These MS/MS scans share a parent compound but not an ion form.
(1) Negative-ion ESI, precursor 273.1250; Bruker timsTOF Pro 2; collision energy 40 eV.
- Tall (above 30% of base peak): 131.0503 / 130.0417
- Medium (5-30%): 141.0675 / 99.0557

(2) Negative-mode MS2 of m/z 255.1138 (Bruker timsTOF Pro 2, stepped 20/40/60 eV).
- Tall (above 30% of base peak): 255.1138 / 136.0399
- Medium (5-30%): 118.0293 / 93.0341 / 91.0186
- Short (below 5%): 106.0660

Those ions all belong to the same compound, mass 274.1323 from 273.1250 as [M-H]-, 274.1316 from 255.1138 as [M-H-H2O]-.
Formula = C15H18N2O3
Fragments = from the [M-H]- precursor, 141.0675 C6H9N2O2-; 131.0503 C9H7O-; 130.0417 C9H6O-; 99.0557 C4H7N2O-
Smiles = CC(=O)N1CC(C(=O)NC2CCc3c(O)cccc32)C1
